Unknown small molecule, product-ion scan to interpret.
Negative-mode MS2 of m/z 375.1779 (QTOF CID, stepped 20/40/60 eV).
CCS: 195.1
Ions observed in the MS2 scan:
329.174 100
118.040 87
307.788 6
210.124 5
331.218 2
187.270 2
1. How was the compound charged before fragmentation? [M+HCOO]-
2. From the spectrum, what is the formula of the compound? C16H22N6O2
3. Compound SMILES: CN(C)C(=O)CN1CCC(NC(=O)c2cnn3ccncc23)CC1
